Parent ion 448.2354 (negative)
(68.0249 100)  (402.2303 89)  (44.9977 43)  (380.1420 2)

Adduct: [M+HCOO]-
Candidate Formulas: C24H29N5O (0.0 ppm), C24H37NS2 (+1.1 ppm), C12H32F2N9O2P (-3.1 ppm); 24 CHNOPSFCl formulas within 5 ppm
Formula: C24H29N5O
Fragments: 402.2303 C24H28N5O-; 68.0249 C2H2N3-
Smiles: CC1CCN(C(CNC(=O)c2ccccc2Cn2cncn2)c2ccccc2)CC1
Instrument: Orbitrap ID-X
Collision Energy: NCE 20%
